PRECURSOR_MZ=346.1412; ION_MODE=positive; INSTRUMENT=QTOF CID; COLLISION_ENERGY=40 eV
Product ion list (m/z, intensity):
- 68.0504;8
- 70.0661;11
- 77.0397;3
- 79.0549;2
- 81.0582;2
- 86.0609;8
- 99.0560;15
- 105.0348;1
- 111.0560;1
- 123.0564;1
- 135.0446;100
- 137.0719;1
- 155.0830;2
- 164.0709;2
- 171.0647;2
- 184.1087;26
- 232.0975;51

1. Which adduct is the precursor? [M+H]+
2. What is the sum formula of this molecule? C17H19N3O5
3. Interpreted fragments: 232.0975 C13H14NO3+, 184.1087 C8H14N3O2+, 135.0446 C8H7O2+, 99.0560 C4H7N2O+, 86.0609 C4H8NO+, 70.0661 C4H8N+, 68.0504 C4H6N+
4. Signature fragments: 135.0446 = methylenedioxybenzyl or methoxybenzoyl, 77.0397 = phenyl, 70.0661 = pyrrolinium (proline/pyrrolidine immonium)
5. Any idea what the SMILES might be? Cn1cc(OC2CN(C(=O)Cc3ccc4c(c3)OCO4)CC2O)cn1
